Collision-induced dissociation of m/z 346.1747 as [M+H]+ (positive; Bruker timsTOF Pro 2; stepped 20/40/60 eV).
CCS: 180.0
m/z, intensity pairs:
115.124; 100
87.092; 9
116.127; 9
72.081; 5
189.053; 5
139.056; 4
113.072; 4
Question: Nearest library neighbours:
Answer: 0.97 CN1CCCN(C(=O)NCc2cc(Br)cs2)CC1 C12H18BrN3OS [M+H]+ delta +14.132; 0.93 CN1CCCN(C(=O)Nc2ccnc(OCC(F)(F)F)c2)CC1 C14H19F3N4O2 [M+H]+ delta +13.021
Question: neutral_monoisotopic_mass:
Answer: 345.1664
Question: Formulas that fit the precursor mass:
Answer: C16H22F3N3O2 (+2.9 ppm), C10H24FN5O7 (+4.2 ppm), C13H23N5O6 (+7.5 ppm), C11H25F2N5O3S (+8.1 ppm); 47 CHNOPSFCl formulas within 10 ppm
Question: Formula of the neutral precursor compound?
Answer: C16H22F3N3O2
Question: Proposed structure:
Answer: COc1ccc(C(NC(=O)N2CCCN(C)CC2)C(F)(F)F)cc1
